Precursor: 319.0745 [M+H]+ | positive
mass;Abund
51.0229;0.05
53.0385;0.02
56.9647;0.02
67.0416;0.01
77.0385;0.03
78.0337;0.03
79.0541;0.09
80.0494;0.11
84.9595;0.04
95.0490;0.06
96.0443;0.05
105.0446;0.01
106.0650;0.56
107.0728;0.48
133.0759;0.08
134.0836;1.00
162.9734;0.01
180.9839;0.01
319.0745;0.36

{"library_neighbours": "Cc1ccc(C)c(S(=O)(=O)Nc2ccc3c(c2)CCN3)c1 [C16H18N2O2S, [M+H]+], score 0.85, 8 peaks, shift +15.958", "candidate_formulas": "C15H14N2O4S (-0.6 ppm), C10H21Cl2N2O3P (+1.7 ppm), C11H17ClF2O6 (-3.0 ppm), C10H17F3N2O2S2 (-3.6 ppm); 40 CHNOPSFCl formulas within 5 ppm", "formula": "C15H14N2O4S", "precursor_ion": "C15H15N2O4S+", "groups": "sulfonamide, benzene ring, pyridine", "smiles": "O=S(=O)(Nc1cnc2c(c1)CCC2)c1cccc2c1OCO2", "instrument": "Orbitrap ID-X, MSn scans merged into one pseudo-MS2", "collision_energy": "merged NCE 20/40/45/60"}
